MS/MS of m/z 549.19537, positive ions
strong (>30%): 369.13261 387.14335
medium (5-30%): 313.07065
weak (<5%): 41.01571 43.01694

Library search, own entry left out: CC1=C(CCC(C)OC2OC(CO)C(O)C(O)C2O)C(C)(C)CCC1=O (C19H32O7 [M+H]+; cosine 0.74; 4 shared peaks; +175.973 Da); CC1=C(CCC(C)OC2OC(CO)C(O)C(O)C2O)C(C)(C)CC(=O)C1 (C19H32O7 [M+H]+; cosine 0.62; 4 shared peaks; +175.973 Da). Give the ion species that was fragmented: [M+H]+. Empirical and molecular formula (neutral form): C27H32O12. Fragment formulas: 387.14335 C21H23O7+, 369.13261 C21H21O6+, 313.07065 C17H13O6+. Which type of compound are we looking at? Flavonoids. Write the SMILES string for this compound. COc1ccc(-c2oc3c(CCC(C)(C)O)c(OC4OC(CO)C(O)C(O)C4O)cc(O)c3c(=O)c2O)cc1. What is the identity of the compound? Maohuoside A. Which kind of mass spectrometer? Orbitrap ID-X. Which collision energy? 30% (normalized).
